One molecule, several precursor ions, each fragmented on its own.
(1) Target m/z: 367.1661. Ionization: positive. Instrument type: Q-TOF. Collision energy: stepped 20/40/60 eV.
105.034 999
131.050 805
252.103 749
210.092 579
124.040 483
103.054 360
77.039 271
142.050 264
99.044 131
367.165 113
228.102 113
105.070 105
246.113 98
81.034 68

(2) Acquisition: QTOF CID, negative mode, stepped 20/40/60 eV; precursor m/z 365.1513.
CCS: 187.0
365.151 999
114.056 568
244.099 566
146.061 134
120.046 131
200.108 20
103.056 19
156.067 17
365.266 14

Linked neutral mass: 366.1588 from 367.1661 as [M+H]+; 366.1586 from 365.1513 as [M-H]-
Formula: C21H22N2O4
Fragments: from the [M+H]+ precursor, 252.103 C16H14NO2+, 210.092 C14H12NO+, 131.050 C9H7O+, 124.040 C6H6NO2+, 105.034 C7H5O+
Smiles: O=C(CC(NC(=O)c1ccccc1)c1ccccc1)NCC1(C(=O)O)CC1
